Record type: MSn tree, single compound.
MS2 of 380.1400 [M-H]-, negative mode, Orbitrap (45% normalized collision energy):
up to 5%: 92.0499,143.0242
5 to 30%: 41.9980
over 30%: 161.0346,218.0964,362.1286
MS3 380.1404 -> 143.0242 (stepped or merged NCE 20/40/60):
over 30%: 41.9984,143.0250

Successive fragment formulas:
C24H18N3O2- -(C16H15NO)-> C8H3N2O-
{"formula": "C24H19N3O2", "smiles": "Cc1ccc(-c2cc(C(=O)Nc3ccccc3C(N)=O)c3ccccc3n2)cc1"}
